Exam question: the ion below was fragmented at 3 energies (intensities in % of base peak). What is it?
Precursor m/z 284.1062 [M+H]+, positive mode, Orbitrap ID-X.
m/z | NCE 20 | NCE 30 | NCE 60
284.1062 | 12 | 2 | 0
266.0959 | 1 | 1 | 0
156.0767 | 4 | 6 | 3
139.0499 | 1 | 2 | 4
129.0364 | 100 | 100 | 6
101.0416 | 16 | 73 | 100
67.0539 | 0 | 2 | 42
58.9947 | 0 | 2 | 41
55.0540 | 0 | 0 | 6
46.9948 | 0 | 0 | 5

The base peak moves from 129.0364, C6H9OS+, at the lowest energy to 101.0416, C5H9S+, at the highest.
{"fragments": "129.0364 C6H9OS+; 101.0416 C5H9S+; 67.0539 C5H7+; 58.9947 C2H3S+", "formula": "C12H17N3O3S", "smiles": "O=C(O)c1cc(CCNC(=O)C2CCSCC2)[nH]n1"}
